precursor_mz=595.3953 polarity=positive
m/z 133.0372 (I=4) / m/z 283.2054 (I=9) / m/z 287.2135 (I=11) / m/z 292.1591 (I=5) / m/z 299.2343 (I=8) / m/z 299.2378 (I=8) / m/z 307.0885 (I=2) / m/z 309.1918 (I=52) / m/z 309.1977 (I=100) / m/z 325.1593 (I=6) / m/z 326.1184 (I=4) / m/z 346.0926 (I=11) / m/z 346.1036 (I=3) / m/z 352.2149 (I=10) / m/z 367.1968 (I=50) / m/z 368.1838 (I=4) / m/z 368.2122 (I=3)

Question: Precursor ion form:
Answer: [2M+Na]+
Question: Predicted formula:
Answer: C18H26N2O
Question: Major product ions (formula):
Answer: 309.1918 C18H26N2NaO+, 133.0372 C5H6N2NaO+
Question: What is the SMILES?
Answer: NC(CC1CCCCC1)C(=O)NC1CC1c1ccccc1
Question: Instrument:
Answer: Bruker timsTOF Pro 2
Question: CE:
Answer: 20/40/60 eV combined
Question: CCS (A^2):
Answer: 245.2
